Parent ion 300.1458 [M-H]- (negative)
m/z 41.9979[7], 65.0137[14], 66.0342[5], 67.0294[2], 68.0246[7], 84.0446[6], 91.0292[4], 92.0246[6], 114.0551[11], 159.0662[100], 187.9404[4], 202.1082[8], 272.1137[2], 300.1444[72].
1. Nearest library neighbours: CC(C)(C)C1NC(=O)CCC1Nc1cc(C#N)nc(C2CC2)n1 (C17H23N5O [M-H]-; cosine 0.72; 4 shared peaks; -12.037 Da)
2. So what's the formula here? C15H19N5O2
3. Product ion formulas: 159.0662 C8H7N4-; 114.0551 C5H8NO2-; 65.0137 C3HN2-
4. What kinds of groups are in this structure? amide, pyrimidine
5. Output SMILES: O=C(NCCNc1cc(-n2cccc2)ncn1)C1CCCO1
6. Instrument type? Orbitrap ID-X
7. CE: NCE 20/30/60 merged
